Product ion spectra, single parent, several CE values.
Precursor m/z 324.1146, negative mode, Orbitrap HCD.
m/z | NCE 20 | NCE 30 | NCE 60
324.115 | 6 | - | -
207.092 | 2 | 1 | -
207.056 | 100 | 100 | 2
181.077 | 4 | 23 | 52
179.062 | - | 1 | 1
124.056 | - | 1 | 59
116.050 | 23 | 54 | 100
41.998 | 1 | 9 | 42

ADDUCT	[M-H]-
FRAGMENTS	116.050 C8H6N-, 41.998 CNO-
FORMULA	C18H16FN3O2
SMILES	Cc1ccc(NC(=O)CNC(=O)c2c[nH]c3ccccc23)cc1F
